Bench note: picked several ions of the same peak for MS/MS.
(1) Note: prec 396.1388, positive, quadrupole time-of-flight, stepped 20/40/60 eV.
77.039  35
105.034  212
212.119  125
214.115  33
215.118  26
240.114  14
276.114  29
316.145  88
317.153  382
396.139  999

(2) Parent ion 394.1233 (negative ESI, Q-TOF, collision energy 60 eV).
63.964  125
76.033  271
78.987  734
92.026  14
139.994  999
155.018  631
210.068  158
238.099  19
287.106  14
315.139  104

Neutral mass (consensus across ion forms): 395.1315 from 396.1388 as [M+H]+; 395.1306 from 394.1233 as [M-H]-
Formula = C21H21N3O3S
Fragments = from the [M+H]+ precursor, 317.153 C20H19N3O+, 316.145 C20H18N3O+, 212.119 C13H14N3+, 105.034 C7H5O+, 77.039 C6H5+
Smiles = CS(=O)(=O)c1ccc(C(=O)Nc2ccc(-c3cn4c(n3)CCCC4)cc2)cc1
